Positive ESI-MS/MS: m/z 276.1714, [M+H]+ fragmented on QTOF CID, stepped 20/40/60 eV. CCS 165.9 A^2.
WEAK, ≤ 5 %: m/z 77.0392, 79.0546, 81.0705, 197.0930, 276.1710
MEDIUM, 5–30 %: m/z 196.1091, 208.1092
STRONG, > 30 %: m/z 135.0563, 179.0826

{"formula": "C15H21N3O2", "name": "rac-1-[(5R,7S)-5,7-dimethyl-1H,4H,5H,7H-pyrano[3,4-c]pyrazole-3-carbonyl]-4-methyl-1,2,3,6-tetrahydropyridine", "smiles": "C1C=C(C)CCN1C(=O)c1n[nH]c2c1CC(C)OC2C"}
